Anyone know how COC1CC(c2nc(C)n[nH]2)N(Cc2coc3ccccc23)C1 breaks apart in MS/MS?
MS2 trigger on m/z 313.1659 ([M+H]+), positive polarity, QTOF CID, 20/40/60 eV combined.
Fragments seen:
- S > 30 %: 131.0495	313.1666
- M 5–30 %: 103.0547	181.1089	149.0826	77.0392
- W ≤ 5 %: 230.1181	164.0822
Ion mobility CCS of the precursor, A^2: 171.6
